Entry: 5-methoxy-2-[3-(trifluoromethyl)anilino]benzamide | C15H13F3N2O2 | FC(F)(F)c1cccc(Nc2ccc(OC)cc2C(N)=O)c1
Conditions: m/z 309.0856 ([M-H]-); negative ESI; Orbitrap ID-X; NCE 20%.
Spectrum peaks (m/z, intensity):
{"mz": 309.0857, "int": 1.00} C15H12F3N2O2-, {"mz": 294.0623, "int": 0.28} C14H9F3N2O2-, {"mz": 291.0756, "int": 0.03} C15H10F3N2O-, {"mz": 41.9980, "int": 0.02} CNO-
